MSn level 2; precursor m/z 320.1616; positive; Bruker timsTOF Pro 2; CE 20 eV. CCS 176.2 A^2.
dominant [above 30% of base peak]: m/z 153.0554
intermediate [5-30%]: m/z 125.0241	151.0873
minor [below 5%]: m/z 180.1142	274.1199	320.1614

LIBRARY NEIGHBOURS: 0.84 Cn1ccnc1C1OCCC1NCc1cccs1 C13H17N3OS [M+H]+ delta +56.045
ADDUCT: [M+H]+
FORMULA: C16H21N3O4
FRAGMENTS: 153.0554 C8H9O3+, 151.0873 C8H11N2O+, 125.0241 C6H5O3+
SMILES: CCOC(=O)c1ccc(CNC(=O)c2cc(C(C)C)n(C)n2)o1
